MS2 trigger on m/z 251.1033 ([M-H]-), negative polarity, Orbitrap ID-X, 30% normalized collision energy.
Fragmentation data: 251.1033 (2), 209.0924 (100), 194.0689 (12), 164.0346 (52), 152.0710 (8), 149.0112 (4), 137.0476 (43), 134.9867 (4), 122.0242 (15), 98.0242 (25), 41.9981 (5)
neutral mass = 252.1110
fragments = 209.0924 C10H13N2O3-, 164.0346 C8H6NO3-, 137.0476 C7H7NO2-
formula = C12H16N2O4
smiles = COc1ccc(OC)c(NC(=O)CNC(C)=O)c1
